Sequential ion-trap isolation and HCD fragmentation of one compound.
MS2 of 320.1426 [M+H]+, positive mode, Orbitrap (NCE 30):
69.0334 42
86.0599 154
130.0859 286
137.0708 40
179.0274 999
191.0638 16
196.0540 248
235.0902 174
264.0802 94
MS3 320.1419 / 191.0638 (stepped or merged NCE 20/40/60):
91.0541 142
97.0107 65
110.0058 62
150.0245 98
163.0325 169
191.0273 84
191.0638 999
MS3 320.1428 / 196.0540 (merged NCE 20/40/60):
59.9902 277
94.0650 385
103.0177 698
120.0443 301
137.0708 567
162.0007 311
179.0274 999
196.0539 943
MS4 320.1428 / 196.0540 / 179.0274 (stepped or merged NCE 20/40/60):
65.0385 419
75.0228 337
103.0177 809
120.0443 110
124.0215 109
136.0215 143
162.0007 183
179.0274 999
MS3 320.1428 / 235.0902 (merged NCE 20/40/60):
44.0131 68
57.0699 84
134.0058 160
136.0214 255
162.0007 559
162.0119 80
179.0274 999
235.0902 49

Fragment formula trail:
C16H22N3O2S+, minus C6H11NO2 gives C10H11N2S+
C16H22N3O2S+, minus C8H12O gives C8H10N3OS+, minus H3N gives C8H7N2OS+
C16H22N3O2S+, minus C4H7NO gives C12H15N2OS+
Empirical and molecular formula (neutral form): C16H21N3O2S. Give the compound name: N-tert-butyl-4-{[(cyclopropylcarbonyl)carbamothioyl]amino}benzamide. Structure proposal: C(=O)(NC(=S)Nc1ccc(C(=O)NC(C)(C)C)cc1)C1CC1.
